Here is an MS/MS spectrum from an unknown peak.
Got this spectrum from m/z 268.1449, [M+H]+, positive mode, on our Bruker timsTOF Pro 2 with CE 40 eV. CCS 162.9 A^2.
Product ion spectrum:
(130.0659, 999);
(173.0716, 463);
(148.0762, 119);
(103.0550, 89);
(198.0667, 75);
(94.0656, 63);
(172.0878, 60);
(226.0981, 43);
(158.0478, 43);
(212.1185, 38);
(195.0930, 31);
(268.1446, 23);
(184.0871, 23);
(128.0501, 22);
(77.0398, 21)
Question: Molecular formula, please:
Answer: C16H17N3O
Question: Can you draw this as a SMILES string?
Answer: CCc1ccccc1-c1noc(C2(C#N)CCCC2)n1
